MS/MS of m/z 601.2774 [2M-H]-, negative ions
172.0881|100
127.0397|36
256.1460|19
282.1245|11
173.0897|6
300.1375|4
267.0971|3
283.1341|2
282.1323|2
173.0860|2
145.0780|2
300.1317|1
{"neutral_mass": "301.1426", "formula": "C16H19N3O3", "fragments": "282.1245 C16H16N3O2-, 256.1460 C15H18N3O-, 172.0881 C10H10N3-, 127.0397 C6H7O3-", "groups": "carboxylic acid, amide, benzene ring, pyrazole", "smiles": "CC(C)(CC(=O)Nc1cccc(Cn2cccn2)c1)C(=O)O", "instrument": "Bruker timsTOF Pro 2", "collision_energy": "60 eV", "ccs": "236.3"}
